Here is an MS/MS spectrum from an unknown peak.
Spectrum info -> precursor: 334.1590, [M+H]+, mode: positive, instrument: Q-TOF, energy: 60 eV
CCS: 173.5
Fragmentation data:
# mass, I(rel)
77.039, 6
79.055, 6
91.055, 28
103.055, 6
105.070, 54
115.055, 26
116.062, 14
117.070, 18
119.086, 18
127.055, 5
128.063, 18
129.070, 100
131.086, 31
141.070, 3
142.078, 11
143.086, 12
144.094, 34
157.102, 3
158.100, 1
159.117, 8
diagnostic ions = 91.055 = benzyl/tropylium
formula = C17H23N3O2S
smiles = Cc1cccc2c1CC(C)(C)N(S(=O)(=O)c1cn(C)c(C)n1)C2
